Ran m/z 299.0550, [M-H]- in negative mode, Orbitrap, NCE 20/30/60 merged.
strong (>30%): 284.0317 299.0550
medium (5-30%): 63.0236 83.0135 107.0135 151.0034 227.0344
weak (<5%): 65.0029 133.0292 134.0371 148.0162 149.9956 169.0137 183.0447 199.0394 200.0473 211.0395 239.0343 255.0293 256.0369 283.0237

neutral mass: 300.0634
formula: C16H12O6
class: Phenylpropanoids and polyketides > Flavonoids > O-methylated flavonoids
smiles: COc1ccc(-c2cc(=O)c3c(O)cc(O)cc3o2)cc1O
name: Diosmetin
reported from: Salvia nutans, Salvia candidissima, among others
